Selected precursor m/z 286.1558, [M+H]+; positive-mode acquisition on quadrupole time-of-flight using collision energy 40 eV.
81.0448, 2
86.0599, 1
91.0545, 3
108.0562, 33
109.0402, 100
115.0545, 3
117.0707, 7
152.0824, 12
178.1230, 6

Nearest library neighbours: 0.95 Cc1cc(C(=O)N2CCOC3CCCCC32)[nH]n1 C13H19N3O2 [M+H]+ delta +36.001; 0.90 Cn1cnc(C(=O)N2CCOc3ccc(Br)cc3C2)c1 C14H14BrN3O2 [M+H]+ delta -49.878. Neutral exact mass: 285.1477. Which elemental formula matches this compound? C16H19N3O2. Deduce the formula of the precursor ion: C16H20N3O2+. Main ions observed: 152.0824 C7H10N3O+, 109.0402 C5H5N2O+, 108.0562 C5H6N3+. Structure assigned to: 3-benzyl-4-(4-methyl-1H-pyrazole-3-carbonyl)morpholine. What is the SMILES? Cc1c[nH]nc1C(=O)N1CCOCC1Cc1ccccc1.
